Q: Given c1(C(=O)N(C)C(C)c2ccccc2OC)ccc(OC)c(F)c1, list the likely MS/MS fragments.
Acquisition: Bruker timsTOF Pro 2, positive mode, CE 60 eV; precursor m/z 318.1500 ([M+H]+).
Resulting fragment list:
mz,intensity,formula
105.0706,100,
77.0389,75,C6H5+
79.0544,71,C6H7+
103.0548,66,C8H7+
135.0808,24,C9H11O+
120.0571,17,C8H8O+
153.0350,13,C8H6FO2+
91.0549,10,
95.0289,5,C6H4F+
125.0404,4,C7H6FO+
119.0498,4,
112.0324,3,C6H5FO+
110.0179,3,C6H3FO+
102.0463,2,C8H6+
CCS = 172.8
